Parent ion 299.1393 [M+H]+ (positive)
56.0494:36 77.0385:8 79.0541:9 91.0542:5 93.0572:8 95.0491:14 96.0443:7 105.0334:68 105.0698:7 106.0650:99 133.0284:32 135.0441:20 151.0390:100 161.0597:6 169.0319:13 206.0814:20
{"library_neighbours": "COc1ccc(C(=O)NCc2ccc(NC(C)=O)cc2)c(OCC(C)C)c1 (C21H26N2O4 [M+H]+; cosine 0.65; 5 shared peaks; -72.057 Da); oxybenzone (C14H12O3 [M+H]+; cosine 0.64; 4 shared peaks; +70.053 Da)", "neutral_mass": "298.1317", "formula": "C17H18N2O3", "fragments": "151.0390 C8H7O3+, 106.0650 C7H8N+, 105.0334 C7H5O+", "smiles": "O=C(O)c1cccc2c1OCCN(CCc1cccnc1)C2", "instrument": "Orbitrap ID-X", "collision_energy": "60% (normalized)"}
